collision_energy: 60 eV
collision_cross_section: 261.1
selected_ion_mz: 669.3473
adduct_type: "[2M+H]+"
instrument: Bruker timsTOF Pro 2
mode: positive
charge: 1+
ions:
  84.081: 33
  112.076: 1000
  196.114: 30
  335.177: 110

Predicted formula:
C18H23FN2O3
Functional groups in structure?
amide, lactam, benzene ring, morpholine, aryl fluoride
Annotation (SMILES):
CC1C(c2cccc(F)c2)OCCN1C(=O)C1CCCC(=O)N1C
